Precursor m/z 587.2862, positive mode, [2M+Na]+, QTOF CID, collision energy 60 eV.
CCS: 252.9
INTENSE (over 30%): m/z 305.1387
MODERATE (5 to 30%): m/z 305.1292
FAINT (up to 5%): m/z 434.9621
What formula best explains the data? C16H18N4O. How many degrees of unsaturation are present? 10.
